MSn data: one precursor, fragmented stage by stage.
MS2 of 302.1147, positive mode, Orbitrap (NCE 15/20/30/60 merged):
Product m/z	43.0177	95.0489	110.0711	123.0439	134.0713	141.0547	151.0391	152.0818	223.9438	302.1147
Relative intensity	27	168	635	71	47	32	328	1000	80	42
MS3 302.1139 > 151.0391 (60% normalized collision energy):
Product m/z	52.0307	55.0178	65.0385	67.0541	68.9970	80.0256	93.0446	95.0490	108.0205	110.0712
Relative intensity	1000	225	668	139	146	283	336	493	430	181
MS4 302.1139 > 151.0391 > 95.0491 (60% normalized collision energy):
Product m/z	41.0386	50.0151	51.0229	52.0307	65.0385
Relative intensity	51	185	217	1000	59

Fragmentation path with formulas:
C15H16N3O4+ -(C7H9N3O)-> C8H7O3+ -(C2O2)-> C6H7O+
Adduct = [M+H]+
Formula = C15H15N3O4
Smiles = COc1ccc(Oc2ncccc2NC(C)=O)c(C(N)=O)c1
Name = 2-{[3-(acetylamino)-2-pyridinyl]oxy}-5-methoxybenzamide
